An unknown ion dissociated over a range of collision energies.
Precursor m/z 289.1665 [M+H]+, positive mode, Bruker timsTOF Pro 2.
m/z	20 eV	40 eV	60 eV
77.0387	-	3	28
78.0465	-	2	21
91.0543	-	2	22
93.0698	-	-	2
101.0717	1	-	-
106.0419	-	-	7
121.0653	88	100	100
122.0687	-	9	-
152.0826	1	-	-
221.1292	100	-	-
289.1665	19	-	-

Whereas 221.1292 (C12H17N2O2+) is the most intense fragment under gentle conditions, 121.0653 (C8H9O+) prevails under harsh ones.
Q: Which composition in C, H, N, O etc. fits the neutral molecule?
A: C15H20N4O2
Q: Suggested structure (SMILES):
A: COc1ccc(CNC(=O)NCCCn2ccnc2)cc1
